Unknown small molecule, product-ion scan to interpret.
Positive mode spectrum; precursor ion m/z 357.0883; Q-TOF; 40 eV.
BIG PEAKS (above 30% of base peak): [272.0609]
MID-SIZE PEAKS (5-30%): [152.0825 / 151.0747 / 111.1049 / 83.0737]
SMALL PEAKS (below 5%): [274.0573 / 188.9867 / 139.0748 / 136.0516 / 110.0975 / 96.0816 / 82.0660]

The [M+H]+ assignment implies a neutral mass of 357.0883 - 1.0073 = 356.0810 Da.
The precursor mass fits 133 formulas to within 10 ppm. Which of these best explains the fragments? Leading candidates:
C9H15F2N6O5P +0.2 ppm, 100%
C9H15F3N8S2 -0.8 ppm, 100%
C15H18Cl2N4O2 +1.0 ppm, 98%
C14H12N8O2S +1.8 ppm, 100%
C15H14F2N2O6 -2.7 ppm, 100%
While C15H18Cl2N4O2 and C9H15F3N8S2 explain an equal share of the peaks, the assignment goes to C15H18Cl2N4O2 (+1.0 ppm, RDBE 8).
Reading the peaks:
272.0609 C13H16Cl2NO+, loss of C2H3N3O
152.0825 C7H10N3O+, loss of C8H9Cl2NO
111.1049 C7H13N+, loss of C8H6Cl2N3O2
96.0816 C6H10N+, loss of C9H9Cl2N3O2
83.0737 C5H9N+, loss of C10H10Cl2N3O2
Fragmentation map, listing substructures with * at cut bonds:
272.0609 *C1CCCCN1CCOc1ccc(Cl)cc1Cl
152.0825 *CCCCC(*)c1nc(=O)[nH][nH]1
111.1049 *CCN1CCCCC1*
96.0816 *CN1CCCCC1*
This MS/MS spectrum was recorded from O=c1nc(C2CCCCN2CCOc2ccc(Cl)cc2Cl)[nH][nH]1, which has the formula C15H18Cl2N4O2.
